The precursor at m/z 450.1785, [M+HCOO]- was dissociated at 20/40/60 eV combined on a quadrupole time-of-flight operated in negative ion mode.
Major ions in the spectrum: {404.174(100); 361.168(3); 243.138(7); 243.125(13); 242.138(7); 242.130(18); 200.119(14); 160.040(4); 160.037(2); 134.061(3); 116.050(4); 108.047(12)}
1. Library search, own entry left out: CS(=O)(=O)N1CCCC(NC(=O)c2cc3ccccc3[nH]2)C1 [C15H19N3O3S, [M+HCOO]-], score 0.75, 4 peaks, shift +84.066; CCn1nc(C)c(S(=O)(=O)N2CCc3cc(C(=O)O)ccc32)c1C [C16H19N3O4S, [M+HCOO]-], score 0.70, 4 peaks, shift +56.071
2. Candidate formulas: C22H23N5O3 (+0.5 ppm), C19H32FNO3S2 (-1.2 ppm), C10H26F2N9O4P (-2.6 ppm), C25H27NO2S (+10.0 ppm); 106 CHNOPSFCl formulas within 10 ppm
3. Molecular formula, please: C22H23N5O3
4. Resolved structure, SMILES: CC(C)n1ncc2c(C(=O)N3CC(C(N)=O)Oc4ccccc43)cc(C3CC3)nc21
